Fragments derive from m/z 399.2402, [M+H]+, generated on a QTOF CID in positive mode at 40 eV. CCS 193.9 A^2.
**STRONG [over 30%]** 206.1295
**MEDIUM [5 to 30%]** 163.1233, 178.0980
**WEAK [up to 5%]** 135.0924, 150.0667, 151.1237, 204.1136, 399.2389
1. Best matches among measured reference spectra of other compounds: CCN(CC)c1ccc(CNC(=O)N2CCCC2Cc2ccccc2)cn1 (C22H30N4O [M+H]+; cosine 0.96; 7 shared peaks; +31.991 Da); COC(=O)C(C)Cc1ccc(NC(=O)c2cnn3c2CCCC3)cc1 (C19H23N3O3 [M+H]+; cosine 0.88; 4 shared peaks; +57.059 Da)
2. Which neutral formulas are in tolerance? C14H32ClFN8O2 (+2.1 ppm), C22H30N4O3 (+2.8 ppm), C12H28F6N8 (-3.0 ppm); 58 CHNOPSFCl formulas within 10 ppm
3. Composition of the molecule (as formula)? C22H30N4O3
4. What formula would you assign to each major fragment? 206.1295 C11H16N3O+; 178.0980 C9H12N3O+; 163.1233 C10H15N2+
5. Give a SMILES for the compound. CCN(CC1COc2ccccc2O1)C(=O)NCc1ccc(N(CC)CC)nc1
